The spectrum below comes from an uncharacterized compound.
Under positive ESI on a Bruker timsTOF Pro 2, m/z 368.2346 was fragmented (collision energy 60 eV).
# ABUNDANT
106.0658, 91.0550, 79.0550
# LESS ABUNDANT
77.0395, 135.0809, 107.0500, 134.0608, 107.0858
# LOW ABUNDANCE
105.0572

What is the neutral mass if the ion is [M+H]+? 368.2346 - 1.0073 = 367.2273 Da.
Taking C22H29N3O2 from the 30 candidates at 10 ppm (+3.7 ppm error, RDBE 10).
Here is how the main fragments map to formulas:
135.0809 C9H11O+, loss of C13H19N3O
134.0608 C8H8NO+, loss of C14H22N2O
107.0500 C7H7O+, loss of C15H23N3O
106.0658 C7H8N+, loss of C15H22N2O2
91.0550 C7H7+, loss of C15H23N3O2; benzyl/tropylium
79.0550 C6H7+, loss of C16H23N3O2
77.0395 C6H5+, loss of C16H25N3O2; phenyl
Confirmed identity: 1-(2-cyclopropyl-1H-pyrrole-3-carbonyl)-4-[(2-ethoxyphenyl)methyl]-2-methylpiperazine, C22H29N3O2, CCOc1ccccc1CN1CCN(C(=O)c2cc[nH]c2C2CC2)C(C)C1
